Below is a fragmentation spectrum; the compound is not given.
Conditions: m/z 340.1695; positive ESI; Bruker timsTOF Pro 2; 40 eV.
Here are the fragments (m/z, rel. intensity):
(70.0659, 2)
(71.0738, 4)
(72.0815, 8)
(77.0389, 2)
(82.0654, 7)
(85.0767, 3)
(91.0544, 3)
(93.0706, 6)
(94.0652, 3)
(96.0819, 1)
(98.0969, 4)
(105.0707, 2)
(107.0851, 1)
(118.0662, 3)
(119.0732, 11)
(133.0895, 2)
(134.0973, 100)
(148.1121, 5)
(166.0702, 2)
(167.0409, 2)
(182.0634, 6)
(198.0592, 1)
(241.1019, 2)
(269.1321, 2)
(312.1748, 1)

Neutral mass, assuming [M+H]+: 340.1695 - 1.0073 = 339.1622 Da.
formula_candidates=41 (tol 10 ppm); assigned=C16H25N3O3S; error=+1.7 ppm; rdbe=6
MS2 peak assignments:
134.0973 C9H12N+, loss of C7H14N2O3S
119.0732 C8H9N+, loss of C8H17N2O3S
93.0706 C7H9+, loss of C9H17N3O3S
82.0654 C5H8N+, loss of C11H18N2O3S
72.0815 C4H10N+, loss of C12H16N2O3S
Give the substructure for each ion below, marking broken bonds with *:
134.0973 *c1ccc(C)c(N(C)C)c1
93.0706 *c1ccc(C)c(*)c1
Confirmed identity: (3R)-4-[3-(dimethylamino)-4-methylbenzenesulfonyl]-3-ethyl-1,4-diazepan-2-one, C16H25N3O3S, CCC1C(=O)NCCCN1S(=O)(=O)c1ccc(C)c(N(C)C)c1
The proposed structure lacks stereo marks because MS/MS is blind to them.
